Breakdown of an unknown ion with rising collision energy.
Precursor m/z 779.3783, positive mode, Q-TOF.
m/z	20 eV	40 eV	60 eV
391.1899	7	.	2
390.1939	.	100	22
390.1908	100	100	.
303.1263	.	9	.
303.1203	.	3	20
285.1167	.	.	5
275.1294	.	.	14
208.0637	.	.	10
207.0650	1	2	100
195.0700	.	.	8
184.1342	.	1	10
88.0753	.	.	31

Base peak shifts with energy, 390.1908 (C21H28NO6+) first, then 207.0650 (C11H11O4+) at the top of the ramp.
ADDUCT	[2M+H]+
FRAGMENTS	390.1939 C21H28NO6+; 390.1908 C21H28NO6+; 275.1294 C16H19O4+; 207.0650 C11H11O4+; 88.0753 C4H10NO+
FORMULA	C21H27NO6
SMILES	COc1c(C)c2c(c(O)c1CC=C(C)CCC(=O)N1CCOCC1)C(=O)OC2
NAME	7-hydroxy-5-methoxy-4-methyl-6-[3-methyl-6-(morpholin-4-yl)-6-oxohex-2-en-1-yl]-1,3-dihydro-2-benzofuran-1-one
